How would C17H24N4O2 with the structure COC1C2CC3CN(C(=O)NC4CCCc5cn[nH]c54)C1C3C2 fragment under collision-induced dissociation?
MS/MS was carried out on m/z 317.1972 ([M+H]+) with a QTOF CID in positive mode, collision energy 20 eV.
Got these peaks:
# LOW ABUNDANCE
122.0970 [C8H12N+]
# LESS ABUNDANT
154.1233 [C9H16NO+], 165.1030 [C9H13N2O+], 180.1027 [C10H14NO2+], 300.1714 [C17H22N3O2+]
# ABUNDANT
121.0767 [C7H9N2+], 197.1292 [C10H17N2O2+], 317.1980 [C17H25N4O2+]
